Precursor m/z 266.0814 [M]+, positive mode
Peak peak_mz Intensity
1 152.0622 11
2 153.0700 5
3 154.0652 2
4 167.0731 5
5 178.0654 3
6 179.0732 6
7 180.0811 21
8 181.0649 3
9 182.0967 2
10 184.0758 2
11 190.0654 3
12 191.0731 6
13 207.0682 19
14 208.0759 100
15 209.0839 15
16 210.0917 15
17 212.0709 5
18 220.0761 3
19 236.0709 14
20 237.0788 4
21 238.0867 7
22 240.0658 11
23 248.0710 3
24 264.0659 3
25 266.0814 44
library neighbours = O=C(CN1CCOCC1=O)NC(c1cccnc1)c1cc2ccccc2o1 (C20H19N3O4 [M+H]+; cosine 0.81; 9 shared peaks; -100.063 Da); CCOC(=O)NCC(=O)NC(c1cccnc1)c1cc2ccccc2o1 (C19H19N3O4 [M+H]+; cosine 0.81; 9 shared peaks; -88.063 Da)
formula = C16H12NO3+
precursor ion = C16H12NO3+
fragments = 208.0759 C14H10NO+; 207.0682 C14H9NO+; 180.0811 C13H10N+
smiles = Oc1cc2c3c(c1)c1cc4c(cc1c[n+]3CC2)OCO4
name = Ungeremine
instrument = Orbitrap ID-X
collision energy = NCE 75
